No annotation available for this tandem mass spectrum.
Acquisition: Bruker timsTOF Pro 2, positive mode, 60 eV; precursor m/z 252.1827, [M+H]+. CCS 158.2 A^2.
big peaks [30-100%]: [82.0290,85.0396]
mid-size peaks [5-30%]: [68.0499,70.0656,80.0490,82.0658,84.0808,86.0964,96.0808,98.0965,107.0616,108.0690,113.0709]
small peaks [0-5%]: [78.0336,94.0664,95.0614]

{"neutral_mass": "251.1746", "precursor_ion": "C12H22N5O+", "fragments": "96.0808 C6H10N+, 86.0964 C5H12N+, 84.0808 C5H10N+, 82.0658 C5H8N+, 82.0290 C4H4NO+, 80.0490 C5H6N+, 70.0656 C4H8N+, 68.0499 C4H6N+", "diagnostic_ions": "70.0656 = pyrrolinium (proline/pyrrolidine immonium)", "formula": "C12H21N5O", "rdbe": "5", "groups": "amide; tertiary amine; pyrrolidine", "smiles": "CCN(CC)C1CCN(C(=O)c2cnnn2C)C1"}
